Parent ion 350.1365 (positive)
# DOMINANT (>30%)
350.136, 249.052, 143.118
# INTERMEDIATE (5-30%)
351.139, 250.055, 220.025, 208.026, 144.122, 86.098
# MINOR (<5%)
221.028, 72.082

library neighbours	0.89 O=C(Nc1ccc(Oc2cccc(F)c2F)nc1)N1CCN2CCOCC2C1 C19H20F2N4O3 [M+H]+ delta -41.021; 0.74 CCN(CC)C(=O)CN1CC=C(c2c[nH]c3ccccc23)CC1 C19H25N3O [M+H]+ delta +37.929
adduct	[M+H]+
formula	C17H23N3OS2
smiles	CCN(CC)C(=O)CN1CCc2sc(-c3csc(C)n3)cc2C1
instrument	Bruker timsTOF Pro 2
collision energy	20 eV
ccs	191.3
